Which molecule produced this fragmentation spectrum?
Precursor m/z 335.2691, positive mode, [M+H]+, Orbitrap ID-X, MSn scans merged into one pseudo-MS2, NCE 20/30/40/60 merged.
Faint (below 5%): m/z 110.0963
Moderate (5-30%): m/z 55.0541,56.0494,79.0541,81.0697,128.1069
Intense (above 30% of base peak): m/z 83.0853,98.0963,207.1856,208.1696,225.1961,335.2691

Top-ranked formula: C20H34N2O2. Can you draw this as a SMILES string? O=C(NC1CCCCC1NC(=O)C1CCCCC1)C1CCCCC1.
